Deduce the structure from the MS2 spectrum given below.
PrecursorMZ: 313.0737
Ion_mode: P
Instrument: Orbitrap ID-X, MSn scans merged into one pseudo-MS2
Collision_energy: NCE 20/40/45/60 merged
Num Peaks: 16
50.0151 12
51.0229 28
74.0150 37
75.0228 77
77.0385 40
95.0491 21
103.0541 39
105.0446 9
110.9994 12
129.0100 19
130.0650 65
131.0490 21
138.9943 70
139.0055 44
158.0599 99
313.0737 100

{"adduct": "[M+H]+", "formula": "C17H13ClN2O2", "smiles": "O=C(NCc1ccc(-c2ccco2)nc1)c1ccccc1Cl"}
